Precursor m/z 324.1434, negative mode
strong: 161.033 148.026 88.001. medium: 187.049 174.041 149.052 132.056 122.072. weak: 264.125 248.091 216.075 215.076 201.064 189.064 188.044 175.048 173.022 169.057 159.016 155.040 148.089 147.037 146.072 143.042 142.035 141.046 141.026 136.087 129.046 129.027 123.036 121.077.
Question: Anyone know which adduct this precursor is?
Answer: [M-H]-
Question: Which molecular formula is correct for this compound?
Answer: C15H18F3N5
Question: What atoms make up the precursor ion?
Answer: C15H17F3N5-
Question: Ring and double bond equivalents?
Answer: 8
Question: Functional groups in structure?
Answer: piperidine; imidazole; trifluoromethyl
Question: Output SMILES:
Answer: Cc1cnc(C)c(N2CCCC(c3ncc(C(F)(F)F)[nH]3)C2)n1
Question: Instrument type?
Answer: Bruker timsTOF Pro 2
Question: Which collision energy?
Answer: 60 eV
Question: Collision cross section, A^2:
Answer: 177.7
